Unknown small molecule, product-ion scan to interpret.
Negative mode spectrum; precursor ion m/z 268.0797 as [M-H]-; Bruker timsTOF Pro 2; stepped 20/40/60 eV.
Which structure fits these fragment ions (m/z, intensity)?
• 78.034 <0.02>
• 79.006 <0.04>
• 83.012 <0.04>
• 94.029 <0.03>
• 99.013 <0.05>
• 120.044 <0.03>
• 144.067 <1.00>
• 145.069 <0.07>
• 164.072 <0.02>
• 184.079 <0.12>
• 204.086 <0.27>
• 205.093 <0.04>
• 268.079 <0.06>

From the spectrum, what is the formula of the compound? C10H14F3NO4. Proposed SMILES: O=C(O)CC1COCCN1C(=O)CCC(F)(F)F. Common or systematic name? 2-[4-(4,4,4-trifluorobutanoyl)morpholin-3-yl]acetic acid.
